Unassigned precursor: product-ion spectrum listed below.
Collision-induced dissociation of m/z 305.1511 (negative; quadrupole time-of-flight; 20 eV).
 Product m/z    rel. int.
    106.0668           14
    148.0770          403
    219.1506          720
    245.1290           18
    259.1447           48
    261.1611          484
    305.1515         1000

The [M-H]- assignment implies a neutral mass of 305.1511 + 1.0073 = 306.1584 Da.
Q: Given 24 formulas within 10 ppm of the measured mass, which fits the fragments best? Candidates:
C9H22N8O2S -0.9 ppm, 100%
C16H22N2O4 +1.4 ppm, 100%
C10H23N6O3P +4.7 ppm, 100%
C9H19FN8O3 +6.4 ppm, 100%
C14H21F3N2O2 +9.4 ppm, 99%
Fragment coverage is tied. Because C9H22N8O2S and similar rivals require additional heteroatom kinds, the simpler C16H22N2O4 is chosen (+1.4 ppm; RDBE 7).
Fragments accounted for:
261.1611 C15H21N2O2-, loss of carbon dioxide (CO2)
259.1447 C15H19N2O2-, loss of formic acid (or H2O + CO) (CH2O2)
219.1506 C13H19N2O-, loss of C3H2O3
148.0770 C9H10NO-, loss of C7H11NO3
Substructure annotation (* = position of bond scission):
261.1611 *C(CCCC)NC(=O)c1cc(NC(C)=O)ccc1C
259.1447 *C(CCCC)NC(=O)c1cc(NC(C)=O)ccc1C
219.1506 *Nc1ccc(C)c(C(=O)NC(*)CCCC)c1
148.0770 *c1cc(NC(C)=O)ccc1C
These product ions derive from c1cc(NC(C)=O)cc(C(=O)NC(CCCC)C(=O)O)c1C, molecular formula C16H22N2O4.
